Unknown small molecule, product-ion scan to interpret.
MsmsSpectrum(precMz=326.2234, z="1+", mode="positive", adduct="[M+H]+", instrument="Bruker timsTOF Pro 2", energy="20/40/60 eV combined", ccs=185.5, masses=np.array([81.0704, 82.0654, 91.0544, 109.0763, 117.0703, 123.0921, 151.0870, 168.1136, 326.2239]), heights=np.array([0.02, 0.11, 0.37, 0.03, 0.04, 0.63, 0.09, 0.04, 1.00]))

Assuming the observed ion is [M+H]+, M is 326.2234 - 1.0073 = 325.2161 Da.
Only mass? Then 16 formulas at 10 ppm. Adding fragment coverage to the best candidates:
C17H28FN3O2 -1.3 ppm, 100%
C20H27N3O +2.2 ppm, 100%
C17H31N3OS -8.2 ppm, 100%
Coverage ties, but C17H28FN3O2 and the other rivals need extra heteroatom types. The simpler C20H27N3O is right (+2.2 ppm; RDBE 9).
Which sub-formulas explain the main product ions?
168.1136 C8H14N3O+, loss of C12H14
151.0870 C8H11N2O+, loss of C12H17N
123.0921 C7H11N2+, loss of C13H17NO
117.0703 C9H9+, loss of C11H19N3O
91.0544 C7H7+, loss of C13H21N3O
Annotation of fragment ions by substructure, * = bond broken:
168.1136 *NC(=O)Cc1c(C)nn(C)c1C
151.0870 *C(=O)Cc1c(C)nn(C)c1C
123.0921 *Cc1c(C)nn(C)c1C
Our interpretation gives N-[(1-phenylcyclopentyl)methyl]-2-(1,3,5-trimethyl-1H-pyrazol-4-yl)acetamide (C20H27N3O): Cc1nn(C)c(C)c1CC(=O)NCC1(c2ccccc2)CCCC1
